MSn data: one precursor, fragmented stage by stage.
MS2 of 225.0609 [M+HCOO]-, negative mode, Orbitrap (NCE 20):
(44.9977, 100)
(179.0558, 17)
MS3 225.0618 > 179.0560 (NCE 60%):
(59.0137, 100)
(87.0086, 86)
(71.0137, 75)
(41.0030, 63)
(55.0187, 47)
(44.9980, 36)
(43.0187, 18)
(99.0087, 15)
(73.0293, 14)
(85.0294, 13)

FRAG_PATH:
C7H13O8- -(CH2O2)-> C6H11O6-
1. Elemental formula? C6H12O6
2. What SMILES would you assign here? OC1C(O)C(O)C(O)C(O)C1O
3. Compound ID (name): inositol
